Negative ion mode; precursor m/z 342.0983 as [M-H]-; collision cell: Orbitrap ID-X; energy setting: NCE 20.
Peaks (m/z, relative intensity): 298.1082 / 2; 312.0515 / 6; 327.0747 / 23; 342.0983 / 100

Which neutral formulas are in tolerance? C18H17NO6 (0.0 ppm), C15H18FNO7 (-3.4 ppm), C10H20F2N5O2PS (+3.6 ppm), C19H13N5O2 (-3.9 ppm), C12H26NO4PS2 (+4.3 ppm); 37 CHNOPSFCl formulas within 5 ppm. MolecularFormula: C18H17NO6. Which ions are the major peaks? 327.0747 C17H13NO6-, 312.0515 C16H10NO6-. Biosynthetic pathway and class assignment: Polyketides; Aromatic polyketides. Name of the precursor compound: Usenamine A. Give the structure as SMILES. CC(=O)c1c(O)c(C)c(O)c2c1OC1=CC(=O)C(=C(C)N)C(=O)C12C.
